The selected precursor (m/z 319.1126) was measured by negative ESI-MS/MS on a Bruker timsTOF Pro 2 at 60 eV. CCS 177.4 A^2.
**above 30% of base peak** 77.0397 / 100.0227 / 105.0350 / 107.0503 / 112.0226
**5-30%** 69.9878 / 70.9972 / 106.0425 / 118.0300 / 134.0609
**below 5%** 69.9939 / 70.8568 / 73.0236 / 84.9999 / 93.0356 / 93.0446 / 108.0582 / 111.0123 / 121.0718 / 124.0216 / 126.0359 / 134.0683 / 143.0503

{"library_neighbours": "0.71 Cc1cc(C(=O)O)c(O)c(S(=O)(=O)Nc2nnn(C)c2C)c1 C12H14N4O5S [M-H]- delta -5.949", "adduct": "[M-H]-", "formula": "C16H20N2O3S", "smiles": "c1cc(OCC(=O)O)ccc1CN(C)Cc1csc(CC)n1"}
